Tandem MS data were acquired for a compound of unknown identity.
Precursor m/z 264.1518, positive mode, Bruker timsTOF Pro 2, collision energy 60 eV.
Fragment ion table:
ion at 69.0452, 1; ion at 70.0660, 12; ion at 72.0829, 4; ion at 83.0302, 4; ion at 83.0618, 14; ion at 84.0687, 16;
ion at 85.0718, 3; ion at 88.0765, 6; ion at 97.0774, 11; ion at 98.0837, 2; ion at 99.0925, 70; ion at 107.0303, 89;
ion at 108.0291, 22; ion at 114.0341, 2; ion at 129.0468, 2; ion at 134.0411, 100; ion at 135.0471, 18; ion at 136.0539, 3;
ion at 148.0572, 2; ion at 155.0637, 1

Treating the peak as [M+H]+ leaves a neutral of 264.1518 - 1.0073 = 263.1445 Da.
Q: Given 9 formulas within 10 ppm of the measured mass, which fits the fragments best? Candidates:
C11H19F2N3O2 0.0 ppm, 38%
C14H21N3S -4.2 ppm, 35%
C14H18FN3O +4.3 ppm, 93%
C11H22FN3OS -8.5 ppm, 48%
C17H17N3 +8.6 ppm, 35%
In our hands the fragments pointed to C14H18FN3O: +4.3 ppm, RDBE 7.
Identify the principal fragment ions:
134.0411 C8H5FN+, loss of C6H14N2O
107.0303 C7H4F+, loss of C7H15N3O
99.0925 C5H11N2+, loss of C9H8FNO
97.0774 C5H9N2+, loss of C9H10FNO
84.0687 C4H8N2+, loss of C10H11FNO
83.0618 C4H7N2+, loss of C10H12FNO
70.0660 C4H8N+, loss of C10H11FN2O
Formula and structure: C14H18FN3O; N#Cc1cc(F)ccc1CN1CCN(CCO)CC1
